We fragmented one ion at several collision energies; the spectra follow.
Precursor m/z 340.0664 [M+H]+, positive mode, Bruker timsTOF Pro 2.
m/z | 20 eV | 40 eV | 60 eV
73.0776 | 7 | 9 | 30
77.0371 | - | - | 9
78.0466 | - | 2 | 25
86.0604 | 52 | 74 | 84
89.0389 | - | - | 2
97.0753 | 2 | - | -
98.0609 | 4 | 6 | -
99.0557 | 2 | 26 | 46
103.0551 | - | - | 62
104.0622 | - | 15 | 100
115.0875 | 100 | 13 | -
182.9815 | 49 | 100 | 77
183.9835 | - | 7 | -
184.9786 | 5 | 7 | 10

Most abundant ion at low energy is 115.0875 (C5H11N2O+); at high energy it is 104.0622 (C8H8+).
{"formula": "C14H18BrN3O2", "smiles": "C1CN(C(=O)NCc2cc(C)ccc2Br)CCNC1=O"}
